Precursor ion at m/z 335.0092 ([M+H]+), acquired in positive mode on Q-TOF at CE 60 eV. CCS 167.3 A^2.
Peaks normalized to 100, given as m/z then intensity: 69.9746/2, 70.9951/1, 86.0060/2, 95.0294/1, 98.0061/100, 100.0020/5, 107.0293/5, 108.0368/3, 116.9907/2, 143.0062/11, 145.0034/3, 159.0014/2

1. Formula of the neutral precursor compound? C12H12ClFN2O2S2
2. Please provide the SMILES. Cc1cc(S(=O)(=O)N(C)Cc2nccs2)c(Cl)cc1F
